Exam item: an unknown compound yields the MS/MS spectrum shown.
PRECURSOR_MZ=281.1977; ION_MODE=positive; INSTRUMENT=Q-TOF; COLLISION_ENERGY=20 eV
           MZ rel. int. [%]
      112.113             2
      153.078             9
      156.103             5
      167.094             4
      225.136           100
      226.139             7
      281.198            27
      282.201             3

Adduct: [M+H]+
Precursor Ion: C14H25N4O2+
Formula: C14H24N4O2
Rdbe: 5
Groups: amide; morpholine
Smiles: CC1COC(C)(C)CN1C(=O)c1ncn(C(C)(C)C)n1
